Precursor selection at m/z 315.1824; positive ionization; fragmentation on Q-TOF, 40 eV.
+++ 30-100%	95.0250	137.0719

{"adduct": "[M+H]+", "neutral_mass": "314.1743", "formula": "C17H22N4O2", "precursor_ion": "C17H23N4O2+", "fragments": "137.0719 C7H9N2O+, 95.0250 C4H3N2O+", "smiles": "CCCn1cc(C(=O)N2CCN(c3ccccc3O)CC2)cn1"}
